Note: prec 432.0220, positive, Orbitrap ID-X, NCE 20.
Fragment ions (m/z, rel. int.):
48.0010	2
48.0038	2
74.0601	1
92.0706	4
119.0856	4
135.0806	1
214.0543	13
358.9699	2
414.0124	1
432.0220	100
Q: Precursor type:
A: [M+H]+
Q: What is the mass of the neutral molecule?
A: 431.0142
Q: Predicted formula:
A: C15H15FIN3O3
Q: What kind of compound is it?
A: Pyridinecarboxylic acids and derivatives
Q: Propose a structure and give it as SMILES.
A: O=C(NCC(O)CO)c1ccncc1Nc1ccc(I)cc1F
Q: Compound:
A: Pimasertib
